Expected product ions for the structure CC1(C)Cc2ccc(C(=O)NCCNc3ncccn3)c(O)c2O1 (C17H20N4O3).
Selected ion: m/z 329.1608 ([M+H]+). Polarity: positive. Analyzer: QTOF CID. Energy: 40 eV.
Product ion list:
121.029(0.02)
122.072(0.21)
139.098(0.03)
149.024(0.07)
191.071(1.00)
234.113(0.11)
CCS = 182.3
